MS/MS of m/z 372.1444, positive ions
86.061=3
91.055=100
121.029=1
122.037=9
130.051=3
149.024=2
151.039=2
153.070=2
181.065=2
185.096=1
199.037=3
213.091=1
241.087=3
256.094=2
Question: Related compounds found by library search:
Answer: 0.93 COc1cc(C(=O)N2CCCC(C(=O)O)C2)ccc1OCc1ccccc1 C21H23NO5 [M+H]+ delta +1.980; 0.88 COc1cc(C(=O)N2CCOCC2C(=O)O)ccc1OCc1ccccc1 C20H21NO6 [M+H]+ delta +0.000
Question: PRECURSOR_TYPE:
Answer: [M+H]+
Question: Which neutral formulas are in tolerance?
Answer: C20H21NO6 (+0.6 ppm), C13H19ClFN9O (-3.7 ppm), C12H26ClN5O4S (-6.1 ppm), C9H22F4N5O4P (+6.9 ppm), C15H27F2NO3S2 (-7.9 ppm); 80 CHNOPSFCl formulas within 10 ppm
Question: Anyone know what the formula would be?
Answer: C20H21NO6
Question: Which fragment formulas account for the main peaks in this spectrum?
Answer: 241.087 C15H13O3+, 122.037 C7H6O2+, 91.055 C7H7+
Question: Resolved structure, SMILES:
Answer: O1CCN(C(=O)c2ccc(OCc3ccccc3)c(OC)c2)CC1C(=O)O
Question: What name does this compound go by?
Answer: 4-[4-(benzyloxy)-3-methoxybenzoyl]morpholine-2-carboxylic acid
Question: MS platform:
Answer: Bruker timsTOF Pro 2
Question: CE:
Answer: 40 eV
Question: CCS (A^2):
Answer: 190.9
